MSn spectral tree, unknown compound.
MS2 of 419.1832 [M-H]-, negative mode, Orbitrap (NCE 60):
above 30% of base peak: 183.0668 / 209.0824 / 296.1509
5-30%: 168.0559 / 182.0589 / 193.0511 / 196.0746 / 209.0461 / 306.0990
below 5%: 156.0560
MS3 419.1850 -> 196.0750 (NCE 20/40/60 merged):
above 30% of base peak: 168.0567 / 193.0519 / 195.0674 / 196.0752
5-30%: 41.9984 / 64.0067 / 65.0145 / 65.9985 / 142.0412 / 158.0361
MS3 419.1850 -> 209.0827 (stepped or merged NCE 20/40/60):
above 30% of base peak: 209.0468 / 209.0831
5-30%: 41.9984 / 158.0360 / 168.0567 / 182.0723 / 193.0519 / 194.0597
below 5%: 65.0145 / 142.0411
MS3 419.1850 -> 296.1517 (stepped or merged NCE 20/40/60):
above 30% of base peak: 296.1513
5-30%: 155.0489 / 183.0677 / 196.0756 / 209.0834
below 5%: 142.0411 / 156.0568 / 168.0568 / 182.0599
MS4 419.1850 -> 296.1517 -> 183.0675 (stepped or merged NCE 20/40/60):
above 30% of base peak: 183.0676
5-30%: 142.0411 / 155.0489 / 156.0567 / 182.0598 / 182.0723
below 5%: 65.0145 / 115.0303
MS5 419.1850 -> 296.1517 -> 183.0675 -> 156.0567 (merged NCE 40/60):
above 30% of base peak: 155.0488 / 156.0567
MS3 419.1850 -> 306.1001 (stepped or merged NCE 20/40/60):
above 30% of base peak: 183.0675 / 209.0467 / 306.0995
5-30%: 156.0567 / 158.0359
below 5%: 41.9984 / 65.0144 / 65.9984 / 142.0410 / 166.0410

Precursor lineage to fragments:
C22H23N6O3- -(C11H15N2O3)-> C11H8N4-
C22H23N6O3- -(C10H14N2O3)-> C12H9N4-
C22H23N6O3- -(C6H5NO2)-> C16H18N5O- -(C6H11NO)-> C10H7N4- -(CHN)-> C9H6N3-
C22H23N6O3- -(C6H11NO)-> C16H12N5O2-
Q: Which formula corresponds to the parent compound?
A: C22H24N6O3
Q: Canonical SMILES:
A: Nc1c(C(=O)NCc2ccco2)c2nc3ccccc3nc2n1CCN1CCOCC1
